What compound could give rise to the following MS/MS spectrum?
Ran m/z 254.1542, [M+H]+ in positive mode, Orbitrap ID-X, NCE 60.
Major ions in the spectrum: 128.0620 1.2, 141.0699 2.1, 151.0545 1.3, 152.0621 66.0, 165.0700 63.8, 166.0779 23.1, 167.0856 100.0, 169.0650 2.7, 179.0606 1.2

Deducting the [M+H]+ adduct from the precursor gives 254.1542 - 1.0073 = 253.1469 Da.
5 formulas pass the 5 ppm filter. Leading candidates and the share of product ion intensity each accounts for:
C9H21ClFN5 -0.1 ppm, 1%
C17H19NO +1.0 ppm, 100%
C7H17F2N7O +2.6 ppm, 63%
C14H20FNO2 -3.5 ppm, 0%
Fragment-based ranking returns C17H19NO; error = +1.0 ppm, RDBE = 9.
Product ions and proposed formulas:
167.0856 C13H11+, loss of C4H9NO
166.0779 C13H10+, loss of C4H10NO
165.0700 C13H9+, loss of C4H11NO
Fragments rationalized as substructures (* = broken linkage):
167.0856 *C(c1ccccc1)c1ccccc1
166.0779 *C(c1ccccc1)c1ccccc1
165.0700 *C(c1ccccc1)c1ccccc1
What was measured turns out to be c1ccccc1C(c1ccccc1)N1CC(O)C1C, i.e. C17H19NO.
